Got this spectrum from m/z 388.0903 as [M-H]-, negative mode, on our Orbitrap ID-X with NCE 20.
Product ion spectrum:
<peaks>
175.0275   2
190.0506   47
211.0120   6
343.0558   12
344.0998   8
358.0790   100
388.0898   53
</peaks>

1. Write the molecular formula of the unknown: C19H14F3N3O3
2. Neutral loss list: CH2O (formaldehyde) to 358.0790
3. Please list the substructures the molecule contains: imide, alcohol, nitrile, urea, benzene ring, trifluoromethyl
4. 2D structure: CN1C(=O)N(c2ccc(C#N)c(C(F)(F)F)c2)C(=O)C1(CO)c1ccccc1
